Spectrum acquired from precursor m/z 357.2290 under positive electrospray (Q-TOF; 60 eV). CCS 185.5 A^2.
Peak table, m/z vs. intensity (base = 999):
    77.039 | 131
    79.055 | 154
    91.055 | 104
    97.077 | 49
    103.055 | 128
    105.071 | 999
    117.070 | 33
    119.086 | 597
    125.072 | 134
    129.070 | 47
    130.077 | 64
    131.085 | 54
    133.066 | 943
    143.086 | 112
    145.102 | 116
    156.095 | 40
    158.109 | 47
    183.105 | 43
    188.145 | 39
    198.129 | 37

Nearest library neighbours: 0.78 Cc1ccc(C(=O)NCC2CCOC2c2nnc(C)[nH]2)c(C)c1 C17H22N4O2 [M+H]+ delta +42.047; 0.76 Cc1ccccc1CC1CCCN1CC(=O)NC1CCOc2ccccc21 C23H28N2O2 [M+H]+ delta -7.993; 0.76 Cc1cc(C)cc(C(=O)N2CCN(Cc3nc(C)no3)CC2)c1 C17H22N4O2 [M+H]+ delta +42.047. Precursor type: [M+H]+. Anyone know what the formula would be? C20H28N4O2. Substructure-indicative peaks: 91.055 = benzyl/tropylium; 77.039 = phenyl. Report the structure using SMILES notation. Cc1noc(CCCNC(=O)N2CCCCC2c2cccc(C)c2C)n1.
